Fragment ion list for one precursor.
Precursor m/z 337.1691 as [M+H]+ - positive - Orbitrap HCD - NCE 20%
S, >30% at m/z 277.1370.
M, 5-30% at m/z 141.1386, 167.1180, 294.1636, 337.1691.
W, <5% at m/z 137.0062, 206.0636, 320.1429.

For [M+H]+ the neutral molecule weighs 337.1691 - 1.0073 = 336.1618.
Q: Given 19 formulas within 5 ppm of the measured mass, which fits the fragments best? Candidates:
C16H24N4O2S -0.5 ppm, 98%
C15H26ClFN2O3 +0.7 ppm, 95%
C10H23F3N4O5 -0.7 ppm, 80%
C14H26FN2O4P +1.2 ppm, 95%
C9H21FN10OS +4.1 ppm, 17%
Fragment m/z 206.0636 (C11H12NOS+) is derivable from C16H24N4O2S only; C15H26ClFN2O3 lacks the atoms for it.
We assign C16H24N4O2S, which fits the MS/MS peaks best (-0.5 ppm; RDBE = 7).
MS2 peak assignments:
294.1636 C15H24N3OS+, loss of isocyanic acid (CHNO)
277.1370 C15H21N2OS+, loss of CH4N2O
206.0636 C11H12NOS+, loss of C5H13N3O
167.1180 C9H15N2O+, loss of C7H10N2OS
141.1386 C8H17N2+, loss of C8H8N2O2S
Structure: c1csc(C(CC(=O)N2CCC(N3CCCC3)C2)NC(N)=O)c1 (C16H24N4O2S).
